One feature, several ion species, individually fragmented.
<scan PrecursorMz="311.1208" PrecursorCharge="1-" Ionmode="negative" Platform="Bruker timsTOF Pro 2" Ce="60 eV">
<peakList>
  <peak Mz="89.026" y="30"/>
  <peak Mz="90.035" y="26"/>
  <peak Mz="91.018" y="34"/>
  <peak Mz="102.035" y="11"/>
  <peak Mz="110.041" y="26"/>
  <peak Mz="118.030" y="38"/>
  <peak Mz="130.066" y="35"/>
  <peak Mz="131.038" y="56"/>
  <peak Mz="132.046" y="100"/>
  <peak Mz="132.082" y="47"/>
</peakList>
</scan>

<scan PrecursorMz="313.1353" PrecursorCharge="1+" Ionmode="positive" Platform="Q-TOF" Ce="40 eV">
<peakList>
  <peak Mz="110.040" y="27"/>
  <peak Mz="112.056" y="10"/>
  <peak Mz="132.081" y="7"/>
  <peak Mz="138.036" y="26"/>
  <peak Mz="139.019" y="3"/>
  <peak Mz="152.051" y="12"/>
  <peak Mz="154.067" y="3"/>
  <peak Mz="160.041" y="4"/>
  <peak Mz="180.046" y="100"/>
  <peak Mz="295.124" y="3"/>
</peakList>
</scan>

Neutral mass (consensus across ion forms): 312.1281 from 311.1208 as [M-H]-, 312.1280 from 313.1353 as [M+H]+
Identify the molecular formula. C18H17FN2O2
Give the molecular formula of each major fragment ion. from the [M-H]- precursor, 132.082 C9H10N-, 132.046 C8H6NO-, 131.038 C8H5NO-, 130.066 C9H8N-, 89.026 C6H3N-
Q: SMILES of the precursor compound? CC(=O)Nc1cc(C(=O)Nc2ccc3c(c2)CCC3)ccc1F
